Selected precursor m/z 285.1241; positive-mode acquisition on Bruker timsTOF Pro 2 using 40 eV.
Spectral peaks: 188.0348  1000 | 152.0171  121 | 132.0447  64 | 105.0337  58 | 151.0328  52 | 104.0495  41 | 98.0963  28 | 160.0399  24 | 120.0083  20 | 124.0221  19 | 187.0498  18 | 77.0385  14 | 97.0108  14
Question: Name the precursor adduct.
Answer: [M+H]+
Question: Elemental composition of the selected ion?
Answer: C16H17N2O3+
Question: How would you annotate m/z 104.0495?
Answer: C7H6N+
Question: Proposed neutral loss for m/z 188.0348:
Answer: C6H11N
Question: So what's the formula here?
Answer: C16H16N2O3
Question: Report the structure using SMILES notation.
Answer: O=C(c1ccc(-c2ccco2)[nH]c1=O)N1CC2CCC1C2
Question: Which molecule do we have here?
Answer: 3-{2-azabicyclo[2.2.1]heptane-2-carbonyl}-6-(furan-2-yl)-1,2-dihydropyridin-2-one
